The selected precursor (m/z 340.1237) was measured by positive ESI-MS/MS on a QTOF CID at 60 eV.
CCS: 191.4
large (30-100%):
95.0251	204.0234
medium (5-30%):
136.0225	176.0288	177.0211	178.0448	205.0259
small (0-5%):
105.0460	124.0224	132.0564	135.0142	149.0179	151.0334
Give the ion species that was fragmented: [M+H]+. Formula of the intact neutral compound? C17H17N5OS. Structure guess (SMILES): O=C(Nc1nc(-c2cccnc2)cs1)c1ccn(C2CCCC2)n1.
